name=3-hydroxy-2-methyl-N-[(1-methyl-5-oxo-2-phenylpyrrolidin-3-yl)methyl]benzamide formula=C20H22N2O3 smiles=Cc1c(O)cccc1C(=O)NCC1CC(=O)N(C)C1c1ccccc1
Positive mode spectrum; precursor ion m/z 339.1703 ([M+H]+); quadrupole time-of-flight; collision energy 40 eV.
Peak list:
strong (>30%): 135.0449 [C8H7O2+] 107.0500 [C7H7O+]
medium (5-30%): 79.0545 [C6H7+] 77.0391 [C6H5+]
